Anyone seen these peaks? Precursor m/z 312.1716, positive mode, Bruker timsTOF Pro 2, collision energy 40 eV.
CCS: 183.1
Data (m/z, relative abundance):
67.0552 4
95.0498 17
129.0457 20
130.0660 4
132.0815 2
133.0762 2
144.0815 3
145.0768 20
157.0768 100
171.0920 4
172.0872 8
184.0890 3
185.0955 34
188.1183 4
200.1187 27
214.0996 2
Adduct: [M+H-H2O]+
Neutral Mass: 329.1739
Precursor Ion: C18H22N3O2+
Formula: C18H23N3O3
Rdbe: 9
Smiles: COC(=O)c1cccn2cc(CN3CCOCC3C3CCC3)nc12
